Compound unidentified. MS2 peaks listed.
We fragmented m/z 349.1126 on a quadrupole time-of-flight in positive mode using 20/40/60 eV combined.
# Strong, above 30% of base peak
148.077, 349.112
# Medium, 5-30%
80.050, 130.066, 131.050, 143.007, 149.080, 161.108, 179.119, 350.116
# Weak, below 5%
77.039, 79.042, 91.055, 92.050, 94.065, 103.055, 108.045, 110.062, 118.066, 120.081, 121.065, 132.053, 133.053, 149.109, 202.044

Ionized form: [M+H]+. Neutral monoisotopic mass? 348.1041. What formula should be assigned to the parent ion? C18H19ClFN2O2+. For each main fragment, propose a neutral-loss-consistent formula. 202.044 C9H10ClFNO+; 143.007 C7H5ClF+; 121.065 C8H9O+. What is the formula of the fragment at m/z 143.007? C7H5ClF+. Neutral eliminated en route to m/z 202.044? C9H9NO. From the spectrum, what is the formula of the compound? C18H18ClFN2O2. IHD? 10. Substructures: amide; benzene ring; pyridine; aryl fluoride; aryl chloride. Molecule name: 2-(2-chloro-6-fluorophenyl)-N-methyl-N-[(2R,3S)-2-(pyridin-3-yl)oxolan-3-yl]acetamide. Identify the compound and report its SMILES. CN(C(=O)Cc1c(F)cccc1Cl)C1CCOC1c1cccnc1.
